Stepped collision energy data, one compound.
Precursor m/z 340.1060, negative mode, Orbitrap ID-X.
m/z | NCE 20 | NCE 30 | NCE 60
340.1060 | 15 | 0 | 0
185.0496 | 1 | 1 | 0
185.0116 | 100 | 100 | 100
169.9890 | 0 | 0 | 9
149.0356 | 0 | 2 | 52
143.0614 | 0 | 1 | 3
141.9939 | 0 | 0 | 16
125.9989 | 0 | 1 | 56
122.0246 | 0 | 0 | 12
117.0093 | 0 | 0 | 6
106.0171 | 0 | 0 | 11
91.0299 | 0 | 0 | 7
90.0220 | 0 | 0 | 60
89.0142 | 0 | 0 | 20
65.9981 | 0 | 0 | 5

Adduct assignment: [M-H]-. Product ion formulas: 185.0116 C7H6ClN2O2-; 149.0356 C7H5N2O2-; 141.9939 C5H3ClN2O-; 125.9989 C5H3ClN2-; 122.0246 C6H4NO2-; 90.0220 C5H2N2-; 89.0142 C5HN2-. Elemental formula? C15H20ClN3O4. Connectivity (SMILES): COC(=O)c1ncc(NC(=O)NCC2CCCC(C)O2)cc1Cl.
